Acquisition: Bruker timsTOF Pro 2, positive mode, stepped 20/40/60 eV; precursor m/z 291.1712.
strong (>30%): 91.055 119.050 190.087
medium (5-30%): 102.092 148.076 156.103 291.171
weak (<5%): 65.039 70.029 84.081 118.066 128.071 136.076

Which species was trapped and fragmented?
[M+H]+
Top-ranked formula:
C16H22N2O3
Inferred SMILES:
Cc1cccc(C(=O)NCCC(=O)N2CCOC(C)C2)c1
